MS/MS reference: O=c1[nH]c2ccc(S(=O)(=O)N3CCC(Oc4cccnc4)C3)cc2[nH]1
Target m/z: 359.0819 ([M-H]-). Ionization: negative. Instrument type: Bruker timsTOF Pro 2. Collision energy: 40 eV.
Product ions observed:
productMz = [132.0335, 148.0280, 195.9946, 264.0439, 359.0804]
I = [100, 27, 12, 4, 2]
ion = ["C7H4N2O-", "", "C7H4N2O3S-", "C11H10N3O3S-", "C16H15N4O4S-"]
CCS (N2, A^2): 176.4
